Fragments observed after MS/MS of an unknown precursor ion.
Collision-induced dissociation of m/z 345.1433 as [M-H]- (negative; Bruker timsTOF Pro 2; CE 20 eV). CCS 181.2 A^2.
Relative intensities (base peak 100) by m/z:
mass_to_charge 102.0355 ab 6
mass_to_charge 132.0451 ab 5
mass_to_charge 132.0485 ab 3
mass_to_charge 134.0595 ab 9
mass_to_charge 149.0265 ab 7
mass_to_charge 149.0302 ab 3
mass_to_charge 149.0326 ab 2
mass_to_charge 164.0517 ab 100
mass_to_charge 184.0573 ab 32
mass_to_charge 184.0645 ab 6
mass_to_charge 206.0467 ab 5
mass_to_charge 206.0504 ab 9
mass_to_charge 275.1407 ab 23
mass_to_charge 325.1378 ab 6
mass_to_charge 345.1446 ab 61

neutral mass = 346.1504
precursor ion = C16H20F3N2O3-
neutral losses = FH (hydrogen fluoride) to 325.1378
formula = C16H21F3N2O3
rdbe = 6
groups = methoxy, urea, benzene ring, trifluoromethyl
smiles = COc1ccc(C(NC(=O)NC2(C)CCOCC2)C(F)(F)F)cc1
